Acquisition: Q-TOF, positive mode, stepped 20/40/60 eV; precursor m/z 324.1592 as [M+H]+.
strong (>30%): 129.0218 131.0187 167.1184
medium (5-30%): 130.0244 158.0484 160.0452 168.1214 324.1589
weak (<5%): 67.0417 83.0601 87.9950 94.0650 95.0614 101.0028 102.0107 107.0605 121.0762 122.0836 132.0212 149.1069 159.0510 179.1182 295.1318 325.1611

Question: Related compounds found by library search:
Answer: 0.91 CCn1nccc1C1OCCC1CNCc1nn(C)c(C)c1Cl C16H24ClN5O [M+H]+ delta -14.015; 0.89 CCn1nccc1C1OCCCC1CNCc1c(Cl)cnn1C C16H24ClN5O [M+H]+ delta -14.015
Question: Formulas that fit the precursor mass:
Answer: C12H23ClFN5O2 (-1.6 ppm), C15H22ClN5O (+2.0 ppm), C14H26ClNO5 (+6.1 ppm), C18H20F3NO (+6.9 ppm), C12H22FN3O6 (+8.2 ppm); 33 CHNOPSFCl formulas within 10 ppm
Question: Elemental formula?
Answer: C15H22ClN5O
Question: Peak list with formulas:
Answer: 167.1184 C9H15N2O+; 158.0484 C6H9ClN3+; 129.0218 C5H6ClN2+; 121.0762 C7H9N2+; 95.0614 C5H7N2+
Question: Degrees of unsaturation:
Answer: 7
Question: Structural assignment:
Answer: Cn1cc(Cl)c(CNCC2CCCOC2c2ccnn2C)n1
Question: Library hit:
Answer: [(4-chloro-1-methyl-1H-pyrazol-3-yl)methyl]({[(2R,3S)-2-(1-methyl-1H-pyrazol-5-yl)oxan-3-yl]methyl})amine
